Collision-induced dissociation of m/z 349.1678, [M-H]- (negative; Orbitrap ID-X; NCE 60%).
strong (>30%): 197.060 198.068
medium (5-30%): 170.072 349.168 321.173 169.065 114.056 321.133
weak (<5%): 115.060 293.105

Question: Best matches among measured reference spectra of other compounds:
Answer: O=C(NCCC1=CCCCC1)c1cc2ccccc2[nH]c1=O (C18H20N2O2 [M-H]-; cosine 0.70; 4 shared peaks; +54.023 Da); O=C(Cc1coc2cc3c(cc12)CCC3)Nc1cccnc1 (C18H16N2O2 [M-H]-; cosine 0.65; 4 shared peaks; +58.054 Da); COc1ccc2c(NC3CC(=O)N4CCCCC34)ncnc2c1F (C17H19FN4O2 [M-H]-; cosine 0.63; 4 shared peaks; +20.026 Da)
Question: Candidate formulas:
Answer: C17H23FN4O3 (-1.0 ppm), C20H22N4O2 (+2.3 ppm), C12H27ClN8S (-4.9 ppm); 25 CHNOPSFCl formulas within 5 ppm
Question: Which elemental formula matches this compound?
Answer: C20H22N4O2
Question: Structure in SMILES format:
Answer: O=C(CC1CC2CCC(C1)N2)Nc1ccc2nc(-c3ccco3)[nH]c2c1
